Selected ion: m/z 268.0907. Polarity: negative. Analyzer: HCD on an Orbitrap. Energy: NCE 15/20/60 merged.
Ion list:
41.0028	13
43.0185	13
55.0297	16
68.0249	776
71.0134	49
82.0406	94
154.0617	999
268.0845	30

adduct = [M-H]-
neutral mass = 269.0976
precursor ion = C12H12F2N3O2-
formula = C12H13F2N3O2
rdbe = 7
groups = alcohol, benzene ring, aryl fluoride
smiles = CC(O)C(O)(Cn1cncn1)c1ccc(F)cc1F
